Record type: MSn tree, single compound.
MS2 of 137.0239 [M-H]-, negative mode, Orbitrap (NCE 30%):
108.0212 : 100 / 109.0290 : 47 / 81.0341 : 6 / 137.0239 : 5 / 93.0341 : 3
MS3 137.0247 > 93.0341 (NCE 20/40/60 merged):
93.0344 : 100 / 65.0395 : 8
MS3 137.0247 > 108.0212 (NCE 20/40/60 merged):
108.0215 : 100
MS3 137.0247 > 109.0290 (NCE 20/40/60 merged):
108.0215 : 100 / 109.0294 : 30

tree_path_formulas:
C7H5O3- -(CO2)-> C6H5O-
C7H5O3- -(CHO)-> C6H4O2-
C7H5O3- -(CO)-> C6H5O2-
Formula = C7H6O3
Smiles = O=Cc1cc(O)ccc1O
Name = 2,5-Dihydroxybenzaldehyde
Reported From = Penicillium griseofulvum, Homo sapiens, among others
